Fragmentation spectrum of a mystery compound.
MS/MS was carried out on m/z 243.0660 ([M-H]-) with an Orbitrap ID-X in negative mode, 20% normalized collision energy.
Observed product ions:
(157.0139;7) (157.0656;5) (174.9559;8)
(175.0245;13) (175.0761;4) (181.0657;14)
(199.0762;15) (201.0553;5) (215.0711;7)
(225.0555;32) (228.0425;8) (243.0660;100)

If [M-H]- is correct, the neutral compound is 243.0660 + 1.0073 = 244.0733 Da.
11 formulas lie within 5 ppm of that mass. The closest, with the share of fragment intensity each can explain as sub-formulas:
C12H14F2OS -0.3 ppm, 48%
C14H12O4 -1.2 ppm, 76%
C6H14ClFN4O3 -2.3 ppm, 76%
C9H15F3O2S -5.0 ppm, 6%
Equal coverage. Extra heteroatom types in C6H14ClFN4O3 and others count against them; C14H12O4 stands (-1.2 ppm, RDBE 9).
Which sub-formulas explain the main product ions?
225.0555 C14H9O3-, loss of water (H2O)
215.0711 C13H11O3-, loss of carbon monoxide (CO)
199.0762 C13H11O2-, loss of CO2
181.0657 C13H9O-, loss of CH2O3
Which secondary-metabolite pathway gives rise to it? Shikimates and Phenylpropanoids / Stilbenoids / Monomeric stilbenes
It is Gnetol, C14H12O4; SMILES string Oc1cc(O)cc(C=Cc2c(O)cccc2O)c1.
